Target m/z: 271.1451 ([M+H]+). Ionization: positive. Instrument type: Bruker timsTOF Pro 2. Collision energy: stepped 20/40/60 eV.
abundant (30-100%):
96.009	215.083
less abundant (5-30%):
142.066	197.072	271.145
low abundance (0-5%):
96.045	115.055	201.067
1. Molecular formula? C16H18N2O2
2. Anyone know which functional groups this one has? amide, benzene ring
3. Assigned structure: CC1CC(C)(C)N(C(=O)c2cocn2)c2ccccc21
